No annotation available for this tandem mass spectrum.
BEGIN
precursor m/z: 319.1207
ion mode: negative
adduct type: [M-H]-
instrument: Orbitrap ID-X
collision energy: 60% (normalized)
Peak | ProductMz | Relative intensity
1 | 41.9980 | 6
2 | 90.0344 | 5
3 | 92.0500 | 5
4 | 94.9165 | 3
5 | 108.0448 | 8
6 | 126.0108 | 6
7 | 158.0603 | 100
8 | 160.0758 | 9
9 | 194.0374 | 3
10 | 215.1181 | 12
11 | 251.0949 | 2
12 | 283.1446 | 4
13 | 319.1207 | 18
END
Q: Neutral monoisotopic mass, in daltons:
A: 320.1292
Q: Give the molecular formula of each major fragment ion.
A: 215.1181 C13H15N2O-; 160.0758 C10H10NO-; 158.0603 C10H8NO-
Q: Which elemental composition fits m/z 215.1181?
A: C13H15N2O-
Q: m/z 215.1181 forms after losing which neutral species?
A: C4H5ClO
Q: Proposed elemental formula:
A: C17H21ClN2O2
Q: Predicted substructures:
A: amide; benzene ring; aryl chloride
Q: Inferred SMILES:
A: O=C(NC1CCCCC1)c1cc(NC(=O)C2CC2)ccc1Cl
